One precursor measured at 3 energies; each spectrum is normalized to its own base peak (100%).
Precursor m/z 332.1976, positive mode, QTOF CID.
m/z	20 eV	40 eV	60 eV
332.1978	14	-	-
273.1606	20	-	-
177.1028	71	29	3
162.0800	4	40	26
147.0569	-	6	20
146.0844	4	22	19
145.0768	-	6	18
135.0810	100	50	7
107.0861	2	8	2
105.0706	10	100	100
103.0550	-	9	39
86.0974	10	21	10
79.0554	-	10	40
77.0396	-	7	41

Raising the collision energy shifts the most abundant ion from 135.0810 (C9H11O+) to 105.0706 (C8H9+).
{"adduct": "[M+H]+", "fragments": "273.1606 C16H21N2O2+, 177.1028 C10H13N2O+, 162.0800 C9H10N2O+, 147.0569 C8H7N2O+, 146.0844 C9H10N2+, 145.0768 C9H9N2+, 135.0810 C9H11O+, 105.0706 C8H9+", "formula": "C18H25N3O3", "name": "N-[(1S)-1-{3-[(2-methoxy-5-methylphenyl)methyl]-1,2,4-oxadiazol-5-yl}-3-methylbutyl]acetamide", "smiles": "COc1ccc(C)cc1Cc1noc(C(CC(C)C)NC(C)=O)n1"}
